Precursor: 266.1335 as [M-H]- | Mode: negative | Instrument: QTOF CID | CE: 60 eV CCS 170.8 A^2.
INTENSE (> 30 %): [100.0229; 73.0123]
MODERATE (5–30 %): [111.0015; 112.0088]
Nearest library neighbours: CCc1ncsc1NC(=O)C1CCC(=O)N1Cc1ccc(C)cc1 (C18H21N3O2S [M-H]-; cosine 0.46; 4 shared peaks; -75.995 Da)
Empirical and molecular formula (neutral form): C13H21N3OS
Predicted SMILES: Cc1nc(C)c(NC(=O)NCC2(C)CCCC2)s1
